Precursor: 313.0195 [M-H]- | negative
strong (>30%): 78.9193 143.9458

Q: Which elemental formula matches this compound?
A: C12H15BrN2O3
Q: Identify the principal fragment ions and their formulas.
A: 143.9458 C4H3BrN-; 78.9193 Br-
Q: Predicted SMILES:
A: C=CCN(CC(=O)O)C(=O)c1cc(Br)cn1CC
Q: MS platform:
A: Bruker timsTOF Pro 2
Q: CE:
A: 60 eV
Q: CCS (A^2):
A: 164.3
